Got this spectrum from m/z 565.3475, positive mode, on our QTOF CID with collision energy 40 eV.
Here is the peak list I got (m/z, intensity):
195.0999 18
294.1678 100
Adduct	[2M+Na]+
Formula	C14H25NO4
Fragments	294.1678 C14H25NNaO4+
Smiles	CC1CCCC(OCC(=O)NC(C(=O)O)C(C)C)C1
Name	3-methyl-2-{2-[(3-methylcyclohexyl)oxy]acetamido}butanoic acid
